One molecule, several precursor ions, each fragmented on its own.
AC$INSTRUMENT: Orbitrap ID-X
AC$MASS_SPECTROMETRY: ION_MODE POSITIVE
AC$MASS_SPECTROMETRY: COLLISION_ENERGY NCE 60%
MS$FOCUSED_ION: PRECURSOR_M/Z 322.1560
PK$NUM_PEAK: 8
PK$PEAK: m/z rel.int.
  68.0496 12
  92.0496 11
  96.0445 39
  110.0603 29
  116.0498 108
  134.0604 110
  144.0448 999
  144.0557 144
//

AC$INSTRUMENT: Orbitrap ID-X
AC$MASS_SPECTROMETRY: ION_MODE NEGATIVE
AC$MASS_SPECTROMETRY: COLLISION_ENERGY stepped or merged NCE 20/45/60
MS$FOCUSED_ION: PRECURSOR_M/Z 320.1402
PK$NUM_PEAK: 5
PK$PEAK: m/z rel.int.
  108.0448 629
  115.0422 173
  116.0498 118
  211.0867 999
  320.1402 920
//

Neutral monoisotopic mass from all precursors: 321.1487 from 322.1560 as [M+H]+; 321.1475 from 320.1402 as [M-H]-.
- Give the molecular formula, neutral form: C19H19N3O2
- Product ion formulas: from the [M+H]+ precursor, 144.0448 C9H6NO+, 134.0604 C8H8NO+, 116.0498 C8H6N+, 96.0445 C5H6NO+
- Deduced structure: Cc1ccc(OC2CCN(C(=O)c3ccc4cc[nH]c4c3)C2)nc1
